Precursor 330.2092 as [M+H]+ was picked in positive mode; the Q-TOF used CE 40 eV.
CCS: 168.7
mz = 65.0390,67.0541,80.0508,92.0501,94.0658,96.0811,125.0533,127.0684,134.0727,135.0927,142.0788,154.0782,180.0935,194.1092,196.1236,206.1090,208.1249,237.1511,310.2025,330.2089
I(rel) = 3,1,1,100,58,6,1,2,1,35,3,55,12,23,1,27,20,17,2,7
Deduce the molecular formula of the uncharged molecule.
C18H24FN5
Structural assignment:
CCc1ncnc(N2CCC(CN(C)Cc3cccnc3)C2)c1F
